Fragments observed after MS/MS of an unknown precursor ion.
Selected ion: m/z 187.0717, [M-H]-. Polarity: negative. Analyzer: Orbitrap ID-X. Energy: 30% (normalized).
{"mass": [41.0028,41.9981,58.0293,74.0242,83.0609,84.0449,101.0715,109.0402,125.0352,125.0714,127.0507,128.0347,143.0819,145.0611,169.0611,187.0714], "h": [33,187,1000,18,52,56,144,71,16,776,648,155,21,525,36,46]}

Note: [M-H]- assumed; M = 187.0717 + 1.0073 = 188.0790 Da.
At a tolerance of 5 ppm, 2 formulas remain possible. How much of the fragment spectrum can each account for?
C8H13FN2S +3.3 ppm, 1%
C7H12N2O4 -3.9 ppm, 100%
m/z 58.0293 -> C2H4NO- (from C7H12N2O4); no match within C8H13FN2S.
Chosen: C7H12N2O4. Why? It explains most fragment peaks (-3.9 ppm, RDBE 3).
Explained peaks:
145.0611 C5H9N2O3-, loss of ketene (C2H2O)
128.0347 C5H6NO3-, loss of C2H5NO
127.0507 C5H7N2O2-, loss of C2H4O2
125.0714 C6H9N2O-, loss of CH2O3
101.0715 C4H9N2O-, loss of C3H2O3
58.0293 C2H4NO-, loss of pyroglutamic acid (C5H7NO3)
41.9981 CNO-, loss of C6H11NO3; cyanate
Fragment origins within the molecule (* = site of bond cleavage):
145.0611 *NC(CCC(N)=O)C(=O)O
101.0715 *NC(*)CCC(N)=O
The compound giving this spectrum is N-Acetyl-L-glutamine, C7H12N2O4, SMILES CC(=O)NC(CCC(N)=O)C(=O)O.
Isomeric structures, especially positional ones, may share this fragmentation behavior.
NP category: Amino acids and Peptides > Small peptides
Reported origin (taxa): Caenorhabditis elegans
